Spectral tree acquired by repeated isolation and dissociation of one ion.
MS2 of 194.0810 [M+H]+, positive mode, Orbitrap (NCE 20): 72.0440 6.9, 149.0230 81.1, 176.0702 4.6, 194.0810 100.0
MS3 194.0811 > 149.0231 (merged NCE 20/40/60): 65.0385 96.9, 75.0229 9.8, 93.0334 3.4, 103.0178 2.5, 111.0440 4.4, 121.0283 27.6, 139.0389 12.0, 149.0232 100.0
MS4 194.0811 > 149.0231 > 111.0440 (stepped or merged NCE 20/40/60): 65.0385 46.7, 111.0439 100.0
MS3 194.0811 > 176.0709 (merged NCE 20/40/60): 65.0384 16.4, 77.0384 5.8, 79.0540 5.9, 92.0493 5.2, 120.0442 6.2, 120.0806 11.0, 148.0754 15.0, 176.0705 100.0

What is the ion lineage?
C10H12NO3+ -(C2H7N)-> C8H5O3+
C10H12NO3+ -(H2O)-> C10H10NO2+
{"formula": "C10H11NO3", "smiles": "CN(C)C(=O)c1cccc(C(=O)O)c1", "name": "3-(dimethylcarbamoyl)benzoic acid"}
